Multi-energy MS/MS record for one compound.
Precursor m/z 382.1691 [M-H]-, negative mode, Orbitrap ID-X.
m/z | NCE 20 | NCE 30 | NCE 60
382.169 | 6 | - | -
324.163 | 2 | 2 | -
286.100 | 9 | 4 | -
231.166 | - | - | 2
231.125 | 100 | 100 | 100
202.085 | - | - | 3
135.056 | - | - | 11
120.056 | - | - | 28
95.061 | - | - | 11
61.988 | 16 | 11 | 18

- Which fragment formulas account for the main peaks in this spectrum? 231.125 C12H15N4O-; 135.056 C7H7N2O-; 95.061 C5H7N2-
- Neutral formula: C20H22FN5O2
- Can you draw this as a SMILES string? CCCc1cc(=O)n(CC(=O)Nc2cccc(F)c2)c(-n2nc(C)cc2C)n1
